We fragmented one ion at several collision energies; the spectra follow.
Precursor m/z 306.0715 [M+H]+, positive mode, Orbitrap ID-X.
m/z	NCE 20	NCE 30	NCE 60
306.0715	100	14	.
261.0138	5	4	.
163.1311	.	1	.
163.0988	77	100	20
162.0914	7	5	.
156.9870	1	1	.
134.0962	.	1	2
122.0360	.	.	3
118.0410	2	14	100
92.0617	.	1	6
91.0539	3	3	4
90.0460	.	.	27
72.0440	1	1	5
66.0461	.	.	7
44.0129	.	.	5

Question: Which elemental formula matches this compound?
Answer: C16H16ClNOS
Question: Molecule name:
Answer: 4-{[(4-chlorophenyl)sulfanyl]methyl}-N-ethylbenzamide
Question: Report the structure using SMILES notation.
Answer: CCNC(=O)c1ccc(CSc2ccc(Cl)cc2)cc1
